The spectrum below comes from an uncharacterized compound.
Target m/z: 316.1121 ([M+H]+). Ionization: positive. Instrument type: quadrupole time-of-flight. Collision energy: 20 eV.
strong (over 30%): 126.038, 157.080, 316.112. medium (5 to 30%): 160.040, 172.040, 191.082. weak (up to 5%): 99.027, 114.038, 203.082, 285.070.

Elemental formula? C16H17N3O2S. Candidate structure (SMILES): CCc1cnc(CN(C)C(=O)Cc2noc3ccccc23)s1.
